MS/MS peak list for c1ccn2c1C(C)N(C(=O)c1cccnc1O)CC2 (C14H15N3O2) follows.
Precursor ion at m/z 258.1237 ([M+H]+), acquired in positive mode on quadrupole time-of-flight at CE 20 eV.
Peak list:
121.040:32
122.024:103
137.107:20
165.066:1000
240.114:272
258.124:42
Ion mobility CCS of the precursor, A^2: 155.8
